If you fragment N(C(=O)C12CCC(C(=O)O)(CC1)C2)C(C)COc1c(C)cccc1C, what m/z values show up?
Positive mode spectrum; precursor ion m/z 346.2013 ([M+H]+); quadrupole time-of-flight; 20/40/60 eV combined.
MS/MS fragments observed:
Dominant: 93.0704, 224.1291
Intermediate: 77.0395, 91.0548, 95.0862, 139.0761, 167.0709, 346.2020
Minor: 111.0810
